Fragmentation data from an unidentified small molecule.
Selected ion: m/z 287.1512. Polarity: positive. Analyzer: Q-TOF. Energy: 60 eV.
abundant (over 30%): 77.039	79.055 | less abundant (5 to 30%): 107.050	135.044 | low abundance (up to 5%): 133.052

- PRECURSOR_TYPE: [M+H]+
- Write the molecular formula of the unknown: C15H18N4O2
- Present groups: amide; pyrrolidine; furan
- Give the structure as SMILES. O=C(c1ccoc1C1CC1)N1CCCC1Cn1cncn1
- What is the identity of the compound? 1-{[1-(2-cyclopropylfuran-3-carbonyl)pyrrolidin-2-yl]methyl}-1H-1,2,4-triazole
